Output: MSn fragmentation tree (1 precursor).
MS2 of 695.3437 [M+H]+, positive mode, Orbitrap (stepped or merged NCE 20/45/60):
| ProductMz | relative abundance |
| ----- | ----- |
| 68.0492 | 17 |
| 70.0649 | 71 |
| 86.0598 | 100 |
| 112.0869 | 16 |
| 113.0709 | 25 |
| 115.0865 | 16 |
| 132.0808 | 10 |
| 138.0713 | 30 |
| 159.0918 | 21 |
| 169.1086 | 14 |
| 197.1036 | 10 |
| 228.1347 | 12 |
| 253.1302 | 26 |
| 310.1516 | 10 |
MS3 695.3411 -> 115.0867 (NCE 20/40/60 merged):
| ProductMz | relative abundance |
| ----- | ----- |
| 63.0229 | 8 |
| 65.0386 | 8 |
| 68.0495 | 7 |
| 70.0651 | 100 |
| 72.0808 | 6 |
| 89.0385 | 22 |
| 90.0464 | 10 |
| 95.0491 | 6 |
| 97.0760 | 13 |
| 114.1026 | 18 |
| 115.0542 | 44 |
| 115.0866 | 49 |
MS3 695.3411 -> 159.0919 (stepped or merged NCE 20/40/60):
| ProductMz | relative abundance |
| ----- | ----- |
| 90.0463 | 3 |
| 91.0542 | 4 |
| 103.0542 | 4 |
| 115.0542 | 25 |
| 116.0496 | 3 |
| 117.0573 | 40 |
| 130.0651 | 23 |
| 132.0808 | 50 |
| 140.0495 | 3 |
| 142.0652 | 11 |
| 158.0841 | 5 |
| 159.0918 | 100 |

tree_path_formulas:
C33H44FN10O6+ -(C28H33FN8O5)-> C5H11N2O+
C33H44FN10O6+ -(C23H33FN8O6)-> C10H11N2+
FORMULA	C33H43FN10O6
SMILES	NC(=O)C(Cc1c[nH]c2ccccc12)NC(=O)CNC(=O)C(CCCN=C(N)N)NC(=O)C1CC(O)CN1C(=O)C(N)Cc1ccc(F)cc1
NAME	Nemifitide
